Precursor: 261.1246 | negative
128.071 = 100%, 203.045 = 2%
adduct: [M-H]-
formula: C14H18N2O3
smiles: Cc1cccc(NC(=O)N2CCC(C(=O)O)CC2)c1
instrument: Orbitrap ID-X
collision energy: 15% (normalized)
